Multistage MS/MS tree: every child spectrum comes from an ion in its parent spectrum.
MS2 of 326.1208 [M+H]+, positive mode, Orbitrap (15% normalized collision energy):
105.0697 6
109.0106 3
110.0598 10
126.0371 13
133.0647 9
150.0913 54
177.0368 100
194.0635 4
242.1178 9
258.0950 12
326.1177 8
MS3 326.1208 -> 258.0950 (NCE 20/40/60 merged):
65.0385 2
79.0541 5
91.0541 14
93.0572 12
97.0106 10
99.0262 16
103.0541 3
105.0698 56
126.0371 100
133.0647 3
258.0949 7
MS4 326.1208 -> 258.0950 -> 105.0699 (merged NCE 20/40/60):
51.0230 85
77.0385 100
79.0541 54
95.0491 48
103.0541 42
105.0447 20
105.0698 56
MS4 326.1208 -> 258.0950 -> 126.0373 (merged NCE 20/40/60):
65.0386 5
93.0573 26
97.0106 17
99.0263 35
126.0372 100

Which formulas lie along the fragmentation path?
C19H20NO2S+ -(C4H4O)-> C15H16NOS+ -(C7H7NOS)-> C8H9+
C19H20NO2S+ -(C4H4O)-> C15H16NOS+ -(C9H8O)-> C6H8NS+
What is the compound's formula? C19H19NO2S. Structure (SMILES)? O=C(CCc1ccccc1)NCC(c1ccco1)c1cccs1.
